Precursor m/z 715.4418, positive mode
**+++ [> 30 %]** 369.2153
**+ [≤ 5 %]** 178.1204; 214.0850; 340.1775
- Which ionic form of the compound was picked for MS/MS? [2M+Na]+
- Monoisotopic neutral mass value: 346.2256
- What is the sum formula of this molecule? C20H30N2O3
- Candidate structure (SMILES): CCOc1ccccc1CCNC(=O)N1CCC(C2CCCO2)CC1
- Instrument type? Bruker timsTOF Pro 2
- Collision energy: 60 eV
- Collision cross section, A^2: 267.0
